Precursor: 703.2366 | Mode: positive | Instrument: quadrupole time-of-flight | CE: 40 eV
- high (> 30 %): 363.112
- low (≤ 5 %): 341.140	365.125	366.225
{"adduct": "[2M+Na]+", "neutral_mass": "340.1223", "formula": "C19H17FN2O3"}
